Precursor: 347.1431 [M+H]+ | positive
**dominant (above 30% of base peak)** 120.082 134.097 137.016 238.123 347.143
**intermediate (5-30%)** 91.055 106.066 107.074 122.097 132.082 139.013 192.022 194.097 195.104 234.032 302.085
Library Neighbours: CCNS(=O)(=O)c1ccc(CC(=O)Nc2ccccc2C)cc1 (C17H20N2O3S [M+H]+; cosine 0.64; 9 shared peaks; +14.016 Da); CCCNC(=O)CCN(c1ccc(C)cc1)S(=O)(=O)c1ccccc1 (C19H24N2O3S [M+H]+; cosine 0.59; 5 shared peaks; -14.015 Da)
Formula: C18H22N2O3S
Smiles: CCNS(=O)(=O)c1ccc(CC(=O)N(C)c2ccc(C)cc2)cc1
Instrument: Bruker timsTOF Pro 2
Collision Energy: 20/40/60 eV combined
Ccs: 190.9
